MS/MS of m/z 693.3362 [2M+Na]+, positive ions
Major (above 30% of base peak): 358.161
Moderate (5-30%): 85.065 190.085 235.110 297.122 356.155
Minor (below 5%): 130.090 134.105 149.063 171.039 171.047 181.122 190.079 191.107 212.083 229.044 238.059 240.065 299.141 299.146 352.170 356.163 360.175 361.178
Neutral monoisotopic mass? 335.1733. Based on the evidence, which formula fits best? C18H25NO5. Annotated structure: COC1CCCCC1NC(=O)c1cc(C)c(OCC(=O)O)c(C)c1. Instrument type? Bruker timsTOF Pro 2. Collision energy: 60 eV. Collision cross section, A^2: 264.2.
